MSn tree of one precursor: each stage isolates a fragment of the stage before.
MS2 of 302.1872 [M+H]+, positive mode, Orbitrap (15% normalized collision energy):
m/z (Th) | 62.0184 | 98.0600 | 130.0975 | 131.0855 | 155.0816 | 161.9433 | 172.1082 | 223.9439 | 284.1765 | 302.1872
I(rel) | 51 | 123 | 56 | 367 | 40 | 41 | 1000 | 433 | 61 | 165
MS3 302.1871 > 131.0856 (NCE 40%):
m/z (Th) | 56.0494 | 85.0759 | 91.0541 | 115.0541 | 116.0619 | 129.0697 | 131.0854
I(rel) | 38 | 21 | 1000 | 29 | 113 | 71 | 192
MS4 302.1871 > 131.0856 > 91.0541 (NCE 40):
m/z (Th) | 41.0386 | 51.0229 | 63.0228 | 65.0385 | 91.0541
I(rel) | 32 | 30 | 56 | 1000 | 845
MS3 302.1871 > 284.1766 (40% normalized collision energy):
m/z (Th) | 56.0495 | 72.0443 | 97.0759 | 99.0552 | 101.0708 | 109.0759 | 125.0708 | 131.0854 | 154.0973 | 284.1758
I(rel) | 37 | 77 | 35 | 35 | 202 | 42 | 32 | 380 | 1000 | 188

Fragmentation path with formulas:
C17H24N3O2+ -(C7H13N3O2)-> C10H11+ -(C3H4)-> C7H7+
C17H24N3O2+ -(H2O)-> C17H22N3O+
Empirical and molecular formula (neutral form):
C17H23N3O2
Enter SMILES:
C1(=O)CCN(CC(=O)NC2CCCc3ccccc32)CCN1
